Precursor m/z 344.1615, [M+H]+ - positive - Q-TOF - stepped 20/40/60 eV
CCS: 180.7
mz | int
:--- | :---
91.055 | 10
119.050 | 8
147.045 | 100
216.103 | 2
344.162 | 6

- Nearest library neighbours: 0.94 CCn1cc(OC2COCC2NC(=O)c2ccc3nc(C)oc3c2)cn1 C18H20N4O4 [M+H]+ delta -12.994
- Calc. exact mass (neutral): 343.1532
- Elemental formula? C18H21N3O4
- Annotation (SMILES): CCn1cc(OC2COCC2NC(=O)c2ccc3c(c2)CCO3)cn1
